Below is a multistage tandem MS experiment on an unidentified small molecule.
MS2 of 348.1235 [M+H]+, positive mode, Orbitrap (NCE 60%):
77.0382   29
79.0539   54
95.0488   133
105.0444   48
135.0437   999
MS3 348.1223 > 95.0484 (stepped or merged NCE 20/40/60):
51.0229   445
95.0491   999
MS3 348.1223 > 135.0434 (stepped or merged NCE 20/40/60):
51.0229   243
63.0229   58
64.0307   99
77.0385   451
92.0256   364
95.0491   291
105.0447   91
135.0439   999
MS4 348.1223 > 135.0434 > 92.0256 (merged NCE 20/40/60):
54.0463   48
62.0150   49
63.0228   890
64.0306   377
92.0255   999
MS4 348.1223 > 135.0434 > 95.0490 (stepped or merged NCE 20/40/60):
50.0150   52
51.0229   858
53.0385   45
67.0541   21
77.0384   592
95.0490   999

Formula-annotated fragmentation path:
C21H18NO4+ -(C15H11NO3)-> C6H7O+
C21H18NO4+ -(C13H11NO2)-> C8H7O2+ -(C2H3O)-> C6H4O+
C21H18NO4+ -(C13H11NO2)-> C8H7O2+ -(C2O)-> C6H7O+
formula: C21H17NO4
smiles: C1Oc2ccccc2Oc2ccc(NC(=O)c3ccccc3OC)cc21
name: N-(11H-dibenzo[b,e][1,4]dioxepin-2-yl)-2-methoxybenzamide
